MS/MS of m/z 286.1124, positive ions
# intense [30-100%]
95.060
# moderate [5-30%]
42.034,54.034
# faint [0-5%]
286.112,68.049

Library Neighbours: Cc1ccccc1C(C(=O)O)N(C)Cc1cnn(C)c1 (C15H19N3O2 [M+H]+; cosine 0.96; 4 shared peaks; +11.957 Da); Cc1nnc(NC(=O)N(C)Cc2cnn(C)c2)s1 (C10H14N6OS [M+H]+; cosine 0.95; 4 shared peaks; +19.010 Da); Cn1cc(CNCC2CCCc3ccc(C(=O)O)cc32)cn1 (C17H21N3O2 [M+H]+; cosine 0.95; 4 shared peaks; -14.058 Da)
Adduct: [M+H-H2O]+
Candidate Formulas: C14H17N5OS (+1.0 ppm), C10H20ClF2N3O3 (-1.4 ppm), C11H15F6N3 (-4.4 ppm); 18 CHNOPSFCl formulas within 5 ppm
Formula: C14H17N5OS
Fragments: 95.060 C5H7N2+
Smiles: Cn1cc(Cn2cc(CC(C)(O)c3cccs3)nn2)cn1
Instrument: Orbitrap ID-X, MSn scans merged into one pseudo-MS2
Collision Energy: merged NCE 15/20/40/60
